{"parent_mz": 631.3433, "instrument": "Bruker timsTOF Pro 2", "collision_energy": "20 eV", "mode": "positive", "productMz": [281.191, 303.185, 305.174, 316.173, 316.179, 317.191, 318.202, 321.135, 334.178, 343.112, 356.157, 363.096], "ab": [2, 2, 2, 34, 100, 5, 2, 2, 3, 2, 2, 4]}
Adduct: [2M+H]+
Formula: C16H21N5O2
